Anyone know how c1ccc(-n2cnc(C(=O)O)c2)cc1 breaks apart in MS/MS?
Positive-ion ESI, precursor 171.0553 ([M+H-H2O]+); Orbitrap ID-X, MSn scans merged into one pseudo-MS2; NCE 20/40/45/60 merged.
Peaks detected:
| m/z | rel. int. |
|---|---|
| 51.023 | 17 |
| 63.023 | 30 |
| 65.038 | 25 |
| 77.038 | 16 |
| 89.038 | 55 |
| 92.049 | 26 |
| 95.049 | 56 |
| 104.049 | 29 |
| 105.044 | 14 |
| 116.049 | 100 |
| 143.060 | 21 |
| 171.055 | 12 |
